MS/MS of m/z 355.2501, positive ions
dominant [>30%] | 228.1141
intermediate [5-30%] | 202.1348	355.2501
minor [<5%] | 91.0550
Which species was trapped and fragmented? [M+H]+. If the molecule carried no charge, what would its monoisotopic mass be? 354.2420. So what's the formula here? C21H30N4O. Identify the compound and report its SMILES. n1ccn(Cc2ccccc2)c1CCNC(=O)NC1CCC(CC)CC1. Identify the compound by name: 3-[2-(1-benzyl-1H-imidazol-2-yl)ethyl]-1-(4-ethylcyclohexyl)urea. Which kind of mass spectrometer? Bruker timsTOF Pro 2. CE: 20 eV. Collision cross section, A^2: 198.9.
